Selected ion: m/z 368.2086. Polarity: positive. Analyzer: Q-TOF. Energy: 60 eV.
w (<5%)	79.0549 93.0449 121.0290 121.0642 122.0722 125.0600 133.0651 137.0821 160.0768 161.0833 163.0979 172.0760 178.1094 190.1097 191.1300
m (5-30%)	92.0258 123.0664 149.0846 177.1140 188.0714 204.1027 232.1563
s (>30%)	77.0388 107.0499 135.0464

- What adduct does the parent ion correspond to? [M+H]+
- neutral_monoisotopic_mass: 367.2008
- Possible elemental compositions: C20H25N5O2 (+1.4 ppm), C18H30N3O3P (-3.1 ppm), C15H25F4N5O (+4.9 ppm), C12H30ClN9S (-5.5 ppm); 35 CHNOPSFCl formulas within 10 ppm
- Which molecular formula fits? C20H25N5O2
- Write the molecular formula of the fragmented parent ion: C20H26N5O2+
- Diagnostic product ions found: 77.0388 = phenyl
- Output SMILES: COc1cccc(C(=O)N2CCN(c3cc(NCC4CC4)ncn3)CC2)c1
